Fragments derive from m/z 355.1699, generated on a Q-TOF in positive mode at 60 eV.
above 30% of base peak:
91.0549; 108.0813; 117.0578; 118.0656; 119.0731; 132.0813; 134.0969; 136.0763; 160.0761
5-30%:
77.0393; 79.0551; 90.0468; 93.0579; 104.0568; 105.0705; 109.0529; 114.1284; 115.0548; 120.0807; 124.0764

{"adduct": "[M+H]+", "candidate_formulas": "C16H24FN4O2P (+1.5 ppm), C14H25ClF2N4O2 (-2.2 ppm), C17H26N2O4S (+3.7 ppm), C10H20F6N6O (+6.6 ppm), C14H28ClFN4OS (-8.5 ppm); 60 CHNOPSFCl formulas within 10 ppm", "formula": "C17H26N2O4S", "fragments": "134.0969 C9H12N+; 119.0731 C8H9N+; 118.0656 C8H8N+", "diagnostic_ions": "91.0549 = benzyl/tropylium, 77.0393 = phenyl", "smiles": "CCC1CCN(S(=O)(=O)N(C)c2cccc(CCC(=O)O)c2)CC1"}
